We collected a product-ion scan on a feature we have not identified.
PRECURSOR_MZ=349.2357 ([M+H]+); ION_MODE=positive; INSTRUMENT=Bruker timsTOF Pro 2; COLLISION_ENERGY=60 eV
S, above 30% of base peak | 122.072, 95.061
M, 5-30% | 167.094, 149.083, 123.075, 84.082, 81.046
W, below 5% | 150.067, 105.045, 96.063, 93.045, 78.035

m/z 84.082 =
C5H10N+
Formula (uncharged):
C17H28N6O2
Suggested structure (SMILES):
CNc1nc(C)cc(C(=O)NC2CCN(C(=O)NC(C)(C)C)CC2)n1
